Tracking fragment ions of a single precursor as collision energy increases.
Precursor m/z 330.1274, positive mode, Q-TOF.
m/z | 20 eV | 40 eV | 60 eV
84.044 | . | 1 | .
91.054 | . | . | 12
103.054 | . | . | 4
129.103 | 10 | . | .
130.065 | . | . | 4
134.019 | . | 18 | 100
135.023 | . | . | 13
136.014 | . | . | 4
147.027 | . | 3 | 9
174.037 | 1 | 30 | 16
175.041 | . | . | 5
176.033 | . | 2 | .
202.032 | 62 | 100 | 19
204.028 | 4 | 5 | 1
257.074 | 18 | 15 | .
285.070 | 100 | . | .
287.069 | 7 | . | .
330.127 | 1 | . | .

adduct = [M+H]+
formula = C17H19N3O2S
smiles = CN(C)C(=O)C1(NC(=O)Cc2nc(-c3ccccc3)cs2)CC1
